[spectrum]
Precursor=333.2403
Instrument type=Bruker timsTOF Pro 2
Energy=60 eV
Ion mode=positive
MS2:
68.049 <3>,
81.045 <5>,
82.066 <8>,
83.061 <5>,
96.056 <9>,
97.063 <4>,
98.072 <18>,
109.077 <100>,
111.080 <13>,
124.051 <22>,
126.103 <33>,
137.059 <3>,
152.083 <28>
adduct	[M+H]+
formula	C17H28N6O
fragments	152.083 C7H10N3O+; 126.103 C6H12N3+; 124.051 C5H6N3O+; 109.077 C6H9N2+; 98.072 C4H8N3+; 96.056 C4H6N3+; 83.061 C4H7N2+; 81.045 C4H5N2+
groups	urea; pyrazole
smiles	c1c(C(C)NC(=O)Nc2cc(CC)nn2C)c(C)nn1C(C)(C)C
